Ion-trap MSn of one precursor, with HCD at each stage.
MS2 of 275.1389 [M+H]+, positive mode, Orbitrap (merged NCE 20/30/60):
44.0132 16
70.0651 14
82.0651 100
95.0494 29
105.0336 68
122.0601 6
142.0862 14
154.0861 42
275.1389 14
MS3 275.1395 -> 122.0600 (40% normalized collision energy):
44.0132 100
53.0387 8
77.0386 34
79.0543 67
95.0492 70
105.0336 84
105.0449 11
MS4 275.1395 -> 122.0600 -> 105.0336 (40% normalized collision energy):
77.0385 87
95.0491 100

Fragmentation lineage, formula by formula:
C15H19N2O3+ -(C8H11NO2)-> C7H8NO+ -(H3N)-> C7H5O+
Question: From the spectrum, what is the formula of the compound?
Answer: C15H18N2O3
Question: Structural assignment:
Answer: CC1OC2(CCN(C(=O)c3ccccc3)CC2)NC1=O
